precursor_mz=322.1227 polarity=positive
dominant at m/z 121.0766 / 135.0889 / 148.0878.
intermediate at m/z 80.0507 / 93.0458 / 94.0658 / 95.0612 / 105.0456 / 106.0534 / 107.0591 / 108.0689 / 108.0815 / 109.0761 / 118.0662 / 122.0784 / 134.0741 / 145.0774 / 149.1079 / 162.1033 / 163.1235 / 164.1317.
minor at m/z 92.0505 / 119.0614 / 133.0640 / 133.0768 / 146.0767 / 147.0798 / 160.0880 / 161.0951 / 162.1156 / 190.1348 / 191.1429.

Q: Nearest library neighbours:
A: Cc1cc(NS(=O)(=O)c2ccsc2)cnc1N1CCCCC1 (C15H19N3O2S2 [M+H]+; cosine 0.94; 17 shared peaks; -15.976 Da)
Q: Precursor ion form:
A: [M+H]+
Q: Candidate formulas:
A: C15H19N3O3S (+2.2 ppm), C12H17F6NO2 (-2.9 ppm), C13H21FNO5P (+4.0 ppm), C15H22ClF2NS (+7.7 ppm), C10H17F2N7OS (-9.1 ppm); 53 CHNOPSFCl formulas within 10 ppm
Q: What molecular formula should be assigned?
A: C15H19N3O3S
Q: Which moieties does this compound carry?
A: sulfonamide, pyridine, piperidine, furan
Q: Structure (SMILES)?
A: C1CCN(c2ncc(NS(=O)(=O)c3ccoc3)cc2C)CC1
Q: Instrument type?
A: Bruker timsTOF Pro 2
Q: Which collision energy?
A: 60 eV
Q: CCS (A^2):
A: 177.1
